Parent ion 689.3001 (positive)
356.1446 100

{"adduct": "[2M+Na]+", "formula": "C16H22F3NO3", "precursor_ion": "C32H44F6N2NaO6+", "instrument": "Bruker timsTOF Pro 2", "collision_energy": "20 eV", "ccs": "262.4"}
